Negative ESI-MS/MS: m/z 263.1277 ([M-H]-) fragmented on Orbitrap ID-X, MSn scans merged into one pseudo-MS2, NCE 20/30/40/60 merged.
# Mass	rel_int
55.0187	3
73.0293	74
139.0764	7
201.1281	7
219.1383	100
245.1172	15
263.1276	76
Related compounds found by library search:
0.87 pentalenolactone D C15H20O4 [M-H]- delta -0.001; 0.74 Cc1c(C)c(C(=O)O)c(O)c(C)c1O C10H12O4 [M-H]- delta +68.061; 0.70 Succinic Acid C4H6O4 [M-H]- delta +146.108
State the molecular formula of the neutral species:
C15H20O4
Fragment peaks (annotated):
245.1172 C15H17O3-, 219.1383 C14H19O2-, 73.0293 C3H5O2-
How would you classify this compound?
Prenol lipids / Terpene lactones
What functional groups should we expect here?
carboxylic acid, lactone
Annotation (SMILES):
CC1=CC2OC(=O)C(C)C2CCC(C(=O)O)=CCC1
